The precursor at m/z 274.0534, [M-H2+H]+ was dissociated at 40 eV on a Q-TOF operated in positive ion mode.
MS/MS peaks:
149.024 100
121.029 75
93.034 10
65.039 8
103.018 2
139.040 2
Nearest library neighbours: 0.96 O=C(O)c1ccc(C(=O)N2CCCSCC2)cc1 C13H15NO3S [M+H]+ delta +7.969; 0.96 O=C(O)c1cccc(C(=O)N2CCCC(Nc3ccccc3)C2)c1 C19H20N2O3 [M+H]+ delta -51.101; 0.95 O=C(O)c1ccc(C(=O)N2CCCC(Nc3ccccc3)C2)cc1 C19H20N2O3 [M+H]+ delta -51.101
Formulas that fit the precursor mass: C14H13NO3S (+0.6 ppm), C7H13N7OS2 (-1.9 ppm), C9H16F3NOS2 (-2.8 ppm), C9H14ClN5OS (+3.7 ppm), C10H13NO8 (-8.5 ppm); 36 CHNOPSFCl formulas within 10 ppm
Predicted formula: C14H13NO3S
Annotated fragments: 149.024 C8H5O3+; 121.029 C7H5O2+; 93.034 C6H5O+
Functional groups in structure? carboxylic acid, amide, benzene ring, thiophene
Best-matching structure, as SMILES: O=C(O)c1cccc(C(=O)NCCc2ccsc2)c1
